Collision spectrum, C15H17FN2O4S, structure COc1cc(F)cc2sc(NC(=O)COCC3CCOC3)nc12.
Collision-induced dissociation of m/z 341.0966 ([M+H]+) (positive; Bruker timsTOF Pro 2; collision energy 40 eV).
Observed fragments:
peak_mz	83.0504	169.0002	184.0208	196.0112	199.0344	211.0342
intensity	3	5	11	22	16	100
assignment	C5H7O+	-	-	C8H5FN2OS+	C8H8FN2OS+	C9H8FN2OS+
